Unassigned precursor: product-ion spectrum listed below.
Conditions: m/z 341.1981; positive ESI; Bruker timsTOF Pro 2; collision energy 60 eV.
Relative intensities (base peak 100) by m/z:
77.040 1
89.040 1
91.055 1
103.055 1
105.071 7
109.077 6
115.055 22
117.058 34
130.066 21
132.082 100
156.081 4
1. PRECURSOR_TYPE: [M+H]+
2. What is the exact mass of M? 340.1899
3. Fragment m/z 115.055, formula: C9H7+
4. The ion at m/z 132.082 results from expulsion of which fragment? C10H15N3O2
5. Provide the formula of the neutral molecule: C19H24N4O2
6. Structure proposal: CC(=O)N1CCC(NC(=O)CCc2cn(C)nc2C)c2ccccc21
7. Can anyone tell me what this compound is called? N-(1-acetyl-1,2,3,4-tetrahydroquinolin-4-yl)-3-(1,3-dimethyl-1H-pyrazol-4-yl)propanamide
